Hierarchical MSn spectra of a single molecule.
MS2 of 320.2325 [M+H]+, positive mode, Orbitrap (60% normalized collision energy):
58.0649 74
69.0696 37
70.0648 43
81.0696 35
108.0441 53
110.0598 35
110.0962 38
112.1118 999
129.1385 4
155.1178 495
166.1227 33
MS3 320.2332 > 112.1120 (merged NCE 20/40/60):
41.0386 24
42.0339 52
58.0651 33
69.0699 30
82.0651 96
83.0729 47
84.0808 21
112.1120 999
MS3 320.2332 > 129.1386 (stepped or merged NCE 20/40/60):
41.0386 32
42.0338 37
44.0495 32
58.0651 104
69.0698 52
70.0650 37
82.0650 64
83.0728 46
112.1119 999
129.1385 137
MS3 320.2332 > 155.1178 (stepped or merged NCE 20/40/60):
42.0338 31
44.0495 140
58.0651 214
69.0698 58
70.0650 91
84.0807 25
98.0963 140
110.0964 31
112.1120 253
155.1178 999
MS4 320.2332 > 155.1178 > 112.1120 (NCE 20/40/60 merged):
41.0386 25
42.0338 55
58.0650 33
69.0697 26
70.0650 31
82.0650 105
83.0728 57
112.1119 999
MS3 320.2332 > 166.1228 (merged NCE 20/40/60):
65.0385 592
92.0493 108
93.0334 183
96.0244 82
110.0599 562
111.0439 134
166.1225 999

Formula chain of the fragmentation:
C18H30N3O2+ -(C11H16N2O2)-> C7H14N+
C18H30N3O2+ -(C11H13NO2)-> C7H17N2+
C18H30N3O2+ -(C10H15NO)-> C8H15N2O+ -(CHNO)-> C7H14N+
C18H30N3O2+ -(C8H14N2O)-> C10H16NO+
Formula: C18H29N3O2
Smiles: CCCCOc1ccc(NC(=O)NCC2CCN(C)CC2)cc1
